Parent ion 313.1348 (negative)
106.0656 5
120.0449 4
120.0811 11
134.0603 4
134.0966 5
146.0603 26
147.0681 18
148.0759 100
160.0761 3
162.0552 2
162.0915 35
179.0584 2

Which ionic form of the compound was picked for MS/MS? [M-H]-. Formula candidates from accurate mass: C10H23FN4O4S (-1.0 ppm), C11H27N2O4PS (-2.7 ppm), C18H19FN2O2 (-3.1 ppm); 20 CHNOPSFCl formulas within 5 ppm. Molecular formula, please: C18H19FN2O2. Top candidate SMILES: c1cccc(CNC(=O)COc2ccnc3c2CCCC3)c1F. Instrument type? Orbitrap ID-X. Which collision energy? NCE 60%.
